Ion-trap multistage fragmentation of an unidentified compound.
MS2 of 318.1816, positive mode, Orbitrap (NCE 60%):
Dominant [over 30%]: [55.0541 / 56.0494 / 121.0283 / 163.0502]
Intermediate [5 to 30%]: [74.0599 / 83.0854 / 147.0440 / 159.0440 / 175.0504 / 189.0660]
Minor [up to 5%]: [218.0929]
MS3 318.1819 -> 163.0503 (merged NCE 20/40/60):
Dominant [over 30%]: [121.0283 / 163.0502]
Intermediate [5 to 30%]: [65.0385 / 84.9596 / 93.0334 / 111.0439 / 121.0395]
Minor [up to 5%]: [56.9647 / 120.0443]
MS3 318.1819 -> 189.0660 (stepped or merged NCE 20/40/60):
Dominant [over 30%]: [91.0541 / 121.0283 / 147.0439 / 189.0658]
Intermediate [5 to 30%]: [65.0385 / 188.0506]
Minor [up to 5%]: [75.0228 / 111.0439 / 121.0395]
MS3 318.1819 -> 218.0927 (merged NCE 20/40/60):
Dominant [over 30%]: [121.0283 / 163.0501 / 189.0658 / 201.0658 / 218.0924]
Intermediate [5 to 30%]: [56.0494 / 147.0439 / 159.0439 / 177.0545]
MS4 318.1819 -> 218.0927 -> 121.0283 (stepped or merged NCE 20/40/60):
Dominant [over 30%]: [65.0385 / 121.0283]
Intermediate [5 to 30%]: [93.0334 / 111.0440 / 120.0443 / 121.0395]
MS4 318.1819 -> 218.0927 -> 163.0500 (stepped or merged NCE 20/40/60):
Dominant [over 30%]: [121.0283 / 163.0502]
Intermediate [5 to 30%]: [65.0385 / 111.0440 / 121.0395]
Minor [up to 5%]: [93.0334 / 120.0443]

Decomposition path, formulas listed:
C17H24N3O3+ -(C9H17NO)-> C8H7N2O2+
C17H24N3O3+ -(C7H15NO)-> C10H9N2O2+
C17H24N3O3+ -(C6H12O)-> C11H12N3O2+ -(C3H5N)-> C8H7N2O2+
State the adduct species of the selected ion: [M+H]+. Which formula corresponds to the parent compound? C17H23N3O3. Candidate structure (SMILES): N(CC(O)COc1ccc(-c2nnco2)cc1)C1CCCCC1.
